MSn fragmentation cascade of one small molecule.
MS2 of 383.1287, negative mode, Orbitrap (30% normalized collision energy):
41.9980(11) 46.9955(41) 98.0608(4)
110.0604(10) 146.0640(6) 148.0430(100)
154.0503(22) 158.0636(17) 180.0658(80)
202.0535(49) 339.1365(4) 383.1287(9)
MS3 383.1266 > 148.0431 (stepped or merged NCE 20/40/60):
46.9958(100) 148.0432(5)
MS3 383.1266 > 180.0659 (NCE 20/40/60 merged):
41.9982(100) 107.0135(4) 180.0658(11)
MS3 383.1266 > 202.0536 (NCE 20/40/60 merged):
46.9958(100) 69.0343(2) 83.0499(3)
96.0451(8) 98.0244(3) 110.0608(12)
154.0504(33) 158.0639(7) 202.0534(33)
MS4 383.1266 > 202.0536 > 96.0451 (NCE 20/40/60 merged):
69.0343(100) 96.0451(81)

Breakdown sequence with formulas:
C17H23N2O6S- -(C12H13NO4)-> C5H10NO2S-
C17H23N2O6S- -(C8H13NO3S)-> C9H10NO3-
C17H23N2O6S- -(C9H11NO3)-> C8H12NO3S- -(C3H6O2S)-> C5H6NO-
Selected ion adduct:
[M-H]-
Q: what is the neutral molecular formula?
C17H24N2O6S
Exam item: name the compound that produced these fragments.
N-((3,4-dimethoxyphenyl)carbonyl)-beta-alanylmethionine
Top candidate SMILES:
COc1ccc(C(=O)NCCC(=O)NC(CCSC)C(=O)O)cc1OC
